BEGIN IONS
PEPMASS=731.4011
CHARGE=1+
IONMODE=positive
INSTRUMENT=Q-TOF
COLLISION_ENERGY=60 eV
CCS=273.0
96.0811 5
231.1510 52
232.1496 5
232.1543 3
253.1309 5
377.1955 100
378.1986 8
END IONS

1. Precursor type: [2M+Na]+
2. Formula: C20H26N4O2
3. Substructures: amide; tertiary amine; benzene ring; piperidine
4. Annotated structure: CN(C(=O)CN1CCCCC1c1nnc(C2CCC2)o1)c1ccccc1
